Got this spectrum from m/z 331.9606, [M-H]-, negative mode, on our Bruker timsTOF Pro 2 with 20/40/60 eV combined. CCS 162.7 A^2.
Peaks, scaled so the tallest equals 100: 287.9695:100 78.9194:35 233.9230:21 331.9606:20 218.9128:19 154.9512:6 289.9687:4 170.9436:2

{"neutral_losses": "CO2 (carbon dioxide) to 287.9695", "formula": "C11H12BrNO4S", "groups": "carboxylic acid; sulfonamide; benzene ring; pyrrolidine; aryl bromide", "smiles": "O=C(O)C1CCN(S(=O)(=O)c2ccc(Br)cc2)C1"}
